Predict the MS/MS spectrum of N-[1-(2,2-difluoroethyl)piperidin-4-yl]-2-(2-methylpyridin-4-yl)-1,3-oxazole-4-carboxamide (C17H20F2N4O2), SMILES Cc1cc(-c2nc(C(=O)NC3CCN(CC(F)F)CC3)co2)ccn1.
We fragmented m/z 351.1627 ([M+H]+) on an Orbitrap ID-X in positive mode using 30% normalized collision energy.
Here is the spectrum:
intense [above 30% of base peak]: 148.0930 [C7H12F2N+]. moderate [5-30%]: 351.1625 [C17H21F2N4O2+] 270.1239 [C15H16N3O2+] 94.0461 [C3H6F2N+]. faint [below 5%]: 120.0617 [C5H8F2N+] 146.0774 [C7H10F2N+] 142.1223.
